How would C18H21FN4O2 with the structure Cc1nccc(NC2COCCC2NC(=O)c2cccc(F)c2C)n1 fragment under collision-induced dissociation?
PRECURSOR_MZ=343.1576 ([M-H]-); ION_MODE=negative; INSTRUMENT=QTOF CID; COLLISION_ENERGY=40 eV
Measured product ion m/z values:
intense (30-100%) | 89.040,108.057,109.047,233.104
moderate (5-30%) | 134.072,160.088,204.083,343.157
faint (0-5%) | 152.050,178.068
Ion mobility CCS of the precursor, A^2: 185.6
